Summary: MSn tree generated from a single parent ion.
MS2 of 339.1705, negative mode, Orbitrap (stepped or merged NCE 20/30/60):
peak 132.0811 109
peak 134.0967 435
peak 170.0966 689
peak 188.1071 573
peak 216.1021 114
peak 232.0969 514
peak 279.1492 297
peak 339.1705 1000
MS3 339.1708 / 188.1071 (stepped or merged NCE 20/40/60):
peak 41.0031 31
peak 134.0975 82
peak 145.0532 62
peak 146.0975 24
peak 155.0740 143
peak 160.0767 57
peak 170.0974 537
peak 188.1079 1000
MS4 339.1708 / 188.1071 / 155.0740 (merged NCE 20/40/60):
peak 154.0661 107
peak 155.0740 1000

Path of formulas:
C20H23N2O3-, minus C8H9NO2 gives C12H14NO-, minus CH5O gives C11H9N-
{"adduct": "[M-H]-", "formula": "C20H24N2O3", "smiles": "CCc1cccc(C)c1NC(=O)CC(NCc1ccccc1)C(=O)O", "name": "2-(benzylamino)-4-((2-ethyl-6-methylphenyl)amino)-4-oxobutanoic acid"}
